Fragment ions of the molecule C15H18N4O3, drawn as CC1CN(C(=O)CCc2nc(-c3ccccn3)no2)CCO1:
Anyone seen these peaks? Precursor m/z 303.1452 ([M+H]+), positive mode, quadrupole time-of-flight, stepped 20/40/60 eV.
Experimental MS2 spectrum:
- HIGH, > 30 %: 303.146 [C15H19N4O3+] / 120.056 [C6H6N3+]
- MID, 5–30 %: 245.104 [C12H13N4O2+] / 202.062 [C10H8N3O2+] / 184.097 / 174.067 [C9H8N3O+] / 156.102 [C8H14NO2+] / 102.092 [C5H12NO+] / 78.034 [C5H4N+]
- LOW, ≤ 5 %: 128.071 [C6H10NO2+] / 121.040
